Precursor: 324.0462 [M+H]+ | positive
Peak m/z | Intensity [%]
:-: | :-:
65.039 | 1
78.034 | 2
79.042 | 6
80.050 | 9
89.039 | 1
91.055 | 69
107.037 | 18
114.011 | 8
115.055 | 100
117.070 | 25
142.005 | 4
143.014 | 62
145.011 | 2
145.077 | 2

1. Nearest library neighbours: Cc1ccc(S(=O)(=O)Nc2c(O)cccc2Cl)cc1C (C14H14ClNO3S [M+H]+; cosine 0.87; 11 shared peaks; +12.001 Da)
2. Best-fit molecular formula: C15H14ClNO3S
3. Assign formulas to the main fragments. 142.005 C6H5ClNO+; 117.070 C9H9+; 115.055 C9H7+; 114.011 C5H5ClN+; 107.037 C6H5NO+; 91.055 C7H7+; 80.050 C5H6N+; 79.042 C5H5N+
4. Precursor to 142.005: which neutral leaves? C9H10O2S
5. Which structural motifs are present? phenol, aniline nitrogen, sulfonamide, benzene ring, aryl chloride
6. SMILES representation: O=S(=O)(Nc1c(O)cccc1Cl)c1ccc2c(c1)CCC2
7. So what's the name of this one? N-(2-chloro-6-hydroxyphenyl)-2,3-dihydro-1H-indene-5-sulfonamide
8. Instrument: Bruker timsTOF Pro 2
9. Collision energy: 60 eV
10. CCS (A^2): 174.1
